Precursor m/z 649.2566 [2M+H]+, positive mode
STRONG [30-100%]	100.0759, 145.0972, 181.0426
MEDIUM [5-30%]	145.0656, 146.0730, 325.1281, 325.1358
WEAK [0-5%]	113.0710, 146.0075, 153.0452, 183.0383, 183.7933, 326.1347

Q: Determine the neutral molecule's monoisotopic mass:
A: 324.1241
Q: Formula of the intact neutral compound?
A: C16H21ClN2O3
Q: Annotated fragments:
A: 181.0426 C10H10ClO+; 145.0972 C6H13N2O2+; 145.0656 C10H9O+; 113.0710 C5H9N2O+; 100.0759 C5H10NO+
Q: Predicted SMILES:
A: COC1CNC(C(=O)NC2CCCOc3c(Cl)cccc32)C1
Q: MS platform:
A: Bruker timsTOF Pro 2
Q: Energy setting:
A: 60 eV
Q: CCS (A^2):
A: 228.6
